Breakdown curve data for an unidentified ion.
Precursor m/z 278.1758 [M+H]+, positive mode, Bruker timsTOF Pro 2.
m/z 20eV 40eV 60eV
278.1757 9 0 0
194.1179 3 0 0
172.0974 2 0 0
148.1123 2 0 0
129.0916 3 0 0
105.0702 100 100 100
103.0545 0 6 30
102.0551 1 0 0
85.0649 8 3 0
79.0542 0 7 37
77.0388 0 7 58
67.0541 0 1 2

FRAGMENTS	105.0702 C8H9+; 103.0545 C8H7+; 79.0542 C6H7+; 77.0388 C6H5+
FORMULA	C16H23NO3
SMILES	Cc1ccccc1CNC(=O)C(C)OCC1CCCO1
NAME	N-[(2-methylphenyl)methyl]-2-[(oxolan-2-yl)methoxy]propanamide
